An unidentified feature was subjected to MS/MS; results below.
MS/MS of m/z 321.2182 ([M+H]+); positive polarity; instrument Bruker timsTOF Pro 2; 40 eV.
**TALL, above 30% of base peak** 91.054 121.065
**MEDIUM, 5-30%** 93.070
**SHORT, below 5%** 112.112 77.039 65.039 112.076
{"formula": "C18H28N2O3", "smiles": "C(C)(C)N1CCCC(N(CCO)Cc2ccccc2OC)C1=O"}
